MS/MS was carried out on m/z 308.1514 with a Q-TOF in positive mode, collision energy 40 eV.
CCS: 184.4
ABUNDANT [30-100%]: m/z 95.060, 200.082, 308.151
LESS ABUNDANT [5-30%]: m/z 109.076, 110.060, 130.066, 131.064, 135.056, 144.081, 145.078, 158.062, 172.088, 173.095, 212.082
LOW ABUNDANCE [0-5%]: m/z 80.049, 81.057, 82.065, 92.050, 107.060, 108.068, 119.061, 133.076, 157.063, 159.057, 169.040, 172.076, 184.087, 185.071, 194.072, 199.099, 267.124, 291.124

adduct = [M+H]+
formula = C17H17N5O
smiles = Cc1ccc(NC(=O)c2ccc(-n3nc(C)cc3C)nc2)cn1
